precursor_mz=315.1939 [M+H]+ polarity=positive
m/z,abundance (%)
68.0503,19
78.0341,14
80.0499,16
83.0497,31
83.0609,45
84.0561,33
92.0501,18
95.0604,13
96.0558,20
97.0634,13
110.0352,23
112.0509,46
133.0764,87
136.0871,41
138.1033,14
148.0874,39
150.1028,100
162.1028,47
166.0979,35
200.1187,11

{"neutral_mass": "314.1855", "candidate_formulas": "C16H22N6O (+3.5 ppm), C18H28F2S (-4.3 ppm), C15H29F3OS (-7.9 ppm), C17H27FO4 (-8.6 ppm); 22 CHNOPSFCl formulas within 10 ppm", "formula": "C16H22N6O", "smiles": "Cc1cc(NCC2CCOC2c2nnc(C)[nH]2)nc(C2CC2)n1", "instrument": "Bruker timsTOF Pro 2", "collision_energy": "60 eV", "ccs": "179.5"}
